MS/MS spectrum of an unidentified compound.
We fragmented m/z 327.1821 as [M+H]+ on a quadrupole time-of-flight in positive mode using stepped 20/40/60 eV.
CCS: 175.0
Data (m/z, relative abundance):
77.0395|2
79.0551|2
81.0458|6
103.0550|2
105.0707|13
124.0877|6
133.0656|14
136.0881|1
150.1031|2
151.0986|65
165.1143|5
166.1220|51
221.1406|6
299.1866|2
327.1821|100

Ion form [M+H]+; neutral M computed as 327.1821 - 1.0073 = 326.1748.
34 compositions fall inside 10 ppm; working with C18H22N4O2 (+1.7 ppm; RDBE 10).
Proposed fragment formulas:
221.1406 C11H17N4O+, loss of C7H6O
165.1143 C8H13N4+, loss of C10H10O2
151.0986 C7H11N4+, loss of C11H12O2
133.0656 C9H9O+, loss of C9H14N4O
124.0877 C6H10N3+, loss of C12H13NO2
105.0707 C8H9+, loss of C10H14N4O2
81.0458 C4H5N2+, loss of C14H18N2O2
Bond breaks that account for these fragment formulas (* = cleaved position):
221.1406 *CC(*)C(=O)N(C)Cc1ccnc(N(C)C)n1
165.1143 *N(C)Cc1ccnc(N(C)C)n1
133.0656 *C1CCc2ccccc2O1
124.0877 *c1ccnc(N(C)C)n1
Compound: CN(Cc1ccnc(N(C)C)n1)C(=O)C1CCc2ccccc2O1; Formula: C18H22N4O2
